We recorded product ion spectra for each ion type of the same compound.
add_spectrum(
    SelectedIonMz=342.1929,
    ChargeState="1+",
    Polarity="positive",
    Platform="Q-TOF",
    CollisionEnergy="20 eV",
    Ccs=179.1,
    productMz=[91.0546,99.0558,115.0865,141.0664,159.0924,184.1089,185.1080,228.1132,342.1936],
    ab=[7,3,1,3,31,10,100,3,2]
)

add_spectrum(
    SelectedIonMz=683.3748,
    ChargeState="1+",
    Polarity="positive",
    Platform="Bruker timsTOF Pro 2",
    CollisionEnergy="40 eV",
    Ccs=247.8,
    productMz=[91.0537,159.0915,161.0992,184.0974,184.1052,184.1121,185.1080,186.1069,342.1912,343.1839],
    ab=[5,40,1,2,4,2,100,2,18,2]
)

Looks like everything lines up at 341.1856 from 342.1929 as [M+H]+; 341.1838 from 683.3748 as [2M+H]+ neutral.
{"formula": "C18H23N5O2", "fragments": "from the [2M+H]+ precursor, 342.1912 C18H24N5O2+, 185.1080 C12H13N2+, 159.0915 C10H11N2+, 91.0537 C7H7+", "smiles": "CC(NC(=O)N1CCNC(=O)CC1)c1cnn(Cc2ccccc2)c1"}
